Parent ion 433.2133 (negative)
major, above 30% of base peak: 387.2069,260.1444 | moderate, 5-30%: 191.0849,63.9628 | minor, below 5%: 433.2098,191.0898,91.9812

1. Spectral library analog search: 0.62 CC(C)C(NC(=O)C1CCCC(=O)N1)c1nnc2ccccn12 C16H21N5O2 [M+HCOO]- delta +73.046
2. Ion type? [M+HCOO]-
3. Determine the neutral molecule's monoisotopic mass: 388.2144
4. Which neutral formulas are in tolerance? C18H28N8S (-1.7 ppm), C17H32N4O4S (+1.7 ppm), C13H34ClN6O3P (+8.4 ppm); 63 CHNOPSFCl formulas within 10 ppm
5. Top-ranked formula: C17H32N4O4S
6. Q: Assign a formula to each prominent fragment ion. 387.2069 C17H31N4O4S-, 260.1444 C11H22N3O2S-, 191.0849 C7H15N2O2S-, 91.9812 CH2NO2S-, 63.9628 O2S-
7. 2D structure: CN(C1CCCCC1)S(=O)(=O)N1CCN(C(=O)NC2CCOCC2)CC1
8. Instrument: Bruker timsTOF Pro 2
9. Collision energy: 20/40/60 eV combined
10. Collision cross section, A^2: 203.1
